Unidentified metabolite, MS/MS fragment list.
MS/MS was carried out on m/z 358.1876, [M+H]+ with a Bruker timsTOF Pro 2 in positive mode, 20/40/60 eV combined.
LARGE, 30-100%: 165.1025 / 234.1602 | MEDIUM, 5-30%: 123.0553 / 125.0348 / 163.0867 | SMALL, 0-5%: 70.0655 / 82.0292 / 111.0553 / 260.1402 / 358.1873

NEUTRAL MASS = 357.1801
FORMULA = C18H23N5O3
RDBE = 10
SMILES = Cc1cc(NC(=O)N2CCC(Oc3cccnc3N3CCCC3)C2)no1
